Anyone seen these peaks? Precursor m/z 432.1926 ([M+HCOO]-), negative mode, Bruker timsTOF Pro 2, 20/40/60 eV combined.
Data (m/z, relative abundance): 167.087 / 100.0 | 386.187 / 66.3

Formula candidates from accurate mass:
C24H25N3O2 (-0.7 ppm), C18H30ClF4NO (-2.1 ppm), C21H26FN3O3 (-3.7 ppm); 71 CHNOPSFCl formulas within 10 ppm
So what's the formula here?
C24H25N3O2
2D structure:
O=C(Cc1ccc(-c2ccccc2)cc1)NCc1cccnc1N1CCOCC1
